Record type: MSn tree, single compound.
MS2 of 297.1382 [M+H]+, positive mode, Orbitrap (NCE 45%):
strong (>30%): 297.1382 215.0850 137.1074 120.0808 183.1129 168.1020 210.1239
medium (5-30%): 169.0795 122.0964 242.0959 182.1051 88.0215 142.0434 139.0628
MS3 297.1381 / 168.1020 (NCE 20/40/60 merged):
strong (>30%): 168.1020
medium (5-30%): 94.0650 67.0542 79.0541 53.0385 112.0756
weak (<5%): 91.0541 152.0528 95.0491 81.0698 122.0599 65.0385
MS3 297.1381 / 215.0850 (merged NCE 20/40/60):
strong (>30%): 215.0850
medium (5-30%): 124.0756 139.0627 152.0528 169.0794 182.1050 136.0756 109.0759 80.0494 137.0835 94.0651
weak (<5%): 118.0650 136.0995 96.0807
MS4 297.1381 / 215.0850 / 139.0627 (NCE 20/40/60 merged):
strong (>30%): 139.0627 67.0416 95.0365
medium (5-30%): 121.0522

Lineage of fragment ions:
C13H21N4O2S+, minus C4H7N3S gives C9H14NO2+
FORMULA	C13H20N4O2S
SMILES	C1C(O)CNC(=O)C12CCN(c1nc(CC)ns1)CC2
